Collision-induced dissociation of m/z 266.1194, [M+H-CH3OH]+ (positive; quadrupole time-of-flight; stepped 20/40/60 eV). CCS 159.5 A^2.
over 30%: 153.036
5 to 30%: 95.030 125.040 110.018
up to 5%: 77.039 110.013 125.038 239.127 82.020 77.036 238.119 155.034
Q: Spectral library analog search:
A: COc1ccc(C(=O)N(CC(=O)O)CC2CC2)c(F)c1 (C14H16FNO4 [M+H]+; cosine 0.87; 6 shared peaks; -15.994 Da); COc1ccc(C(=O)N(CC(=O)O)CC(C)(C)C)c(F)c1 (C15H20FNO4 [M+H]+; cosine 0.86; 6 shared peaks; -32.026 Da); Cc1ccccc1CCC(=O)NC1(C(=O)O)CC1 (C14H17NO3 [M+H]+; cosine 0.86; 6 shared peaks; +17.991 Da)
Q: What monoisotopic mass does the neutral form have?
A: 297.1376
Q: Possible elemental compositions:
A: C10H24ClN5OS (-2.3 ppm), C15H20FNO4 (+2.4 ppm), C18H19NO3 (+6.2 ppm); 25 CHNOPSFCl formulas within 10 ppm
Q: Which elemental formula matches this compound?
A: C15H20FNO4
Q: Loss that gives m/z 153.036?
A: C6H11NO
Q: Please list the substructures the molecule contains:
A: ester, amide, methoxy, benzene ring, aryl fluoride
Q: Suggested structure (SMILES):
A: COC(=O)C(CC(C)C)NC(=O)c1ccc(OC)c(F)c1
